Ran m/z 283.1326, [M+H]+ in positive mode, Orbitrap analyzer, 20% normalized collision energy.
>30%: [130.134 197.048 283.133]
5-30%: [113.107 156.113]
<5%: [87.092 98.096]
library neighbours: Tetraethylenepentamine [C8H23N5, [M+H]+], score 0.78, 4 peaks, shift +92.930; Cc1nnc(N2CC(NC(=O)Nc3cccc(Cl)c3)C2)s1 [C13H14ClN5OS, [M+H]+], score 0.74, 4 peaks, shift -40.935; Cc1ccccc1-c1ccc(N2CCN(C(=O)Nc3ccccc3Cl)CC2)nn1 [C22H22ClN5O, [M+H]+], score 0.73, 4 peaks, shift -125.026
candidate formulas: C18H18O3 (-1.0 ppm), C13H19ClN4O (+2.1 ppm), C11H18N6OS (-3.4 ppm); 15 CHNOPSFCl formulas within 5 ppm
formula: C13H19ClN4O
fragments: 197.048 C9H10ClN2O+; 156.113 C7H14N3O+; 130.134 C6H16N3+; 113.107 C6H13N2+
smiles: O=C(NCCN1CCNCC1)Nc1ccc(Cl)cc1
